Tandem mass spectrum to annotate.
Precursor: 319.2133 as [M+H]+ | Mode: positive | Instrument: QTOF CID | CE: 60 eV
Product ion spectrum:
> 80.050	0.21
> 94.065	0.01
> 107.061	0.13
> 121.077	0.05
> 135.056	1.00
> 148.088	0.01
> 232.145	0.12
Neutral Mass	318.2056
Precursor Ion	C17H27N4O2+
Fragments	232.145 C13H18N3O+; 135.056 C7H7N2O+; 121.077 C7H9N2+; 107.061 C6H7N2+; 80.050 C5H6N+
Neutral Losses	C4H9NO (morpholine) to 232.145
Formula	C17H26N4O2
Rdbe	7
Groups	amide; tertiary amine; pyridine; piperidine; morpholine
Smiles	CNc1ccc(C(=O)N2CCCCC2CN2CCOCC2)cn1
